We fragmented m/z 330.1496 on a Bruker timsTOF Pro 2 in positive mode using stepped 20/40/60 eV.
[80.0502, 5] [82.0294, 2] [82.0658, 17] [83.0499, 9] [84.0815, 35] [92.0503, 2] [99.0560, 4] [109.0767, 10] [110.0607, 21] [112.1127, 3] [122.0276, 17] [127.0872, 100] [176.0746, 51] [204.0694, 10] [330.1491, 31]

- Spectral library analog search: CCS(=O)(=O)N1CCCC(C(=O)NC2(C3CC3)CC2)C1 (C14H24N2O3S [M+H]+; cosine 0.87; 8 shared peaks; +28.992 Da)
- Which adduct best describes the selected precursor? [M+H]+
- What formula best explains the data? C14H23N3O4S
- What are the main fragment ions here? 176.0746 C7H14NO2S+; 127.0872 C6H11N2O+; 122.0276 C3H8NO2S+; 84.0815 C5H10N+; 82.0658 C5H8N+
- Total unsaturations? 5
- Structure, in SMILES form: CCS(=O)(=O)N1CCC(c2nc(C3CCOCC3)no2)CC1
